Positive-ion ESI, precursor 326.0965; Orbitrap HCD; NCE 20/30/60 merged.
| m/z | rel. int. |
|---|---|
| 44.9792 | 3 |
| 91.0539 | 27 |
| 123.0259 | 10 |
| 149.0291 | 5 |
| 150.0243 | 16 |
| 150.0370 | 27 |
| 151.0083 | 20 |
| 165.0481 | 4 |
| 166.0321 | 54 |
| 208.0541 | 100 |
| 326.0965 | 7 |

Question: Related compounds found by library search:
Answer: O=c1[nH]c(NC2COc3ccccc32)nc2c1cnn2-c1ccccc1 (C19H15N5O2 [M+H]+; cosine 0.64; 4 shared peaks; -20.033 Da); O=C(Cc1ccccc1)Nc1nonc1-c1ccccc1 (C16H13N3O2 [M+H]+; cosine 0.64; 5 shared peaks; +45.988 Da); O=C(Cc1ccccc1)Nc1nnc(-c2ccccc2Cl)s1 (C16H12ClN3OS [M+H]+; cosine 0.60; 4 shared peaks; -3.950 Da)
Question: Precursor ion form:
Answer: [M+H]+
Question: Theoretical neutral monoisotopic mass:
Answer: 325.0885
Question: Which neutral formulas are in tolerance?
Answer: C12H18F3N3S2 (-0.6 ppm), C17H15N3O2S (+2.2 ppm), C22H12FNO (-3.3 ppm), C10H19ClF3NO5 (-3.6 ppm); 34 CHNOPSFCl formulas within 5 ppm
Question: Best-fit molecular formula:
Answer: C17H15N3O2S
Question: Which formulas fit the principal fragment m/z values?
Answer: 208.0541 C9H10N3OS+, 150.0243 C7H6N2S+, 91.0539 C7H7+
Question: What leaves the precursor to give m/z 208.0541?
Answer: C8H6O
Question: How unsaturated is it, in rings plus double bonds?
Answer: 12
Question: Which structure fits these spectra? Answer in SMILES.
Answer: CSc1ccccc1-c1nnc(NC(=O)Cc2ccccc2)o1
